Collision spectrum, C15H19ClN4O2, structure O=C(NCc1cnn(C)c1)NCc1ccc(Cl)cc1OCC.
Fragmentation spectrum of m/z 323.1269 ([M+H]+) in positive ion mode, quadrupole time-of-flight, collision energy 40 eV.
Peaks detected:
83.061 : 84 [C4H7N2+], 95.061 : 90 [C5H7N2+], 105.071 : 34 [C8H9+], 125.016 : 90 [C7H6Cl+], 138.067 : 46 [C6H8N3O+], 141.011 : 97 [C7H6ClO+], 141.047 : 24 [C8H10Cl+], 169.042 : 100 [C9H10ClO+].
CCS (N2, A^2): 175.4
